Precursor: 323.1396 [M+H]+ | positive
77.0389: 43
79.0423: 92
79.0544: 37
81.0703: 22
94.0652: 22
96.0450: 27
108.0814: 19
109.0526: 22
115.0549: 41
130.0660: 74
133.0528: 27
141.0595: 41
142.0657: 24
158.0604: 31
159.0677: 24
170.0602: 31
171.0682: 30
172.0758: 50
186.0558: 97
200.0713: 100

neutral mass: 322.1317
formula: C19H18N2O3
fragments: 200.0713 C12H10NO2+, 186.0558 C11H8NO2+, 172.0758 C11H10NO+, 141.0595 C10H7N+, 130.0660 C9H8N+, 79.0544 C6H7+, 79.0423 C5H5N+, 77.0389 C6H5+
smiles: c1cncc(Oc2cccc(OCc3noc4c3CCCC4)c2)c1
instrument: Bruker timsTOF Pro 2
collision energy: 60 eV
ccs: 171.5
